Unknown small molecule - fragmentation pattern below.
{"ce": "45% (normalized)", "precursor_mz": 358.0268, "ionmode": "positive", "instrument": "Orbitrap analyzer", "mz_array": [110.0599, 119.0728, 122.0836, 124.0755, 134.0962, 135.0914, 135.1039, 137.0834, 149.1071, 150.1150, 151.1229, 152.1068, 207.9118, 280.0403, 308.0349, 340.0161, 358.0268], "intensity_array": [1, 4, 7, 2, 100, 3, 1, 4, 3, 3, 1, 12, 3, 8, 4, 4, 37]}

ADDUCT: [M+H]+
NEUTRAL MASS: 357.0202
FRAGMENTS: 280.0403 C13H12Cl2N3+; 134.0962 C9H12N+; 119.0728 C8H9N+
FORMULA: C15H14Cl3N3O
RDBE: 9
GROUPS: amide, pyridine, aryl chloride
SMILES: Cc1ccnc(C(C)C)c1NC(=O)c1cc(Cl)c(Cl)nc1Cl
